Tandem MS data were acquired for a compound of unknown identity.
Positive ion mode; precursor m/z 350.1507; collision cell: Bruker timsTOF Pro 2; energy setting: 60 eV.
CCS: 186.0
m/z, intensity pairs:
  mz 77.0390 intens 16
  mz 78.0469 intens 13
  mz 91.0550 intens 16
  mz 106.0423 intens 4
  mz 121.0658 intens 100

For [M+H]+ the neutral molecule weighs 350.1507 - 1.0073 = 349.1434.
Within 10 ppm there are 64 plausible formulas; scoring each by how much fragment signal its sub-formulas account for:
C13H19N9OS +0.3 ppm, 100%
C14H25Cl2N5O -0.6 ppm, 100%
C17H20FN3O4 -1.0 ppm, 100%
C20H19N3O3 +2.2 ppm, 100%
C18H24NO4P -2.5 ppm, 100%
Coverage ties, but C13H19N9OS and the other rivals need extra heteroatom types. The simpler C20H19N3O3 is right (+2.2 ppm; RDBE 13).
Key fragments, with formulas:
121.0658 C8H9O+, loss of C12H11N3O2; methoxybenzyl
91.0550 C7H7+, loss of C13H13N3O3; benzyl/tropylium
78.0469 C6H6+, loss of C14H14N3O3
77.0390 C6H5+, loss of C14H15N3O3; phenyl
Fragments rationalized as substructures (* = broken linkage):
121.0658 *Cc1ccc(OC)cc1
91.0550 *Cc1ccc(*)cc1
The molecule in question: N-{1-[(4-methoxyphenyl)methyl]-1H-pyrazol-3-yl}-2,3-dihydro-1-benzofuran-3-carboxamide (C20H19N3O3), SMILES n1(Cc2ccc(OC)cc2)ccc(NC(=O)C2COc3ccccc32)n1.
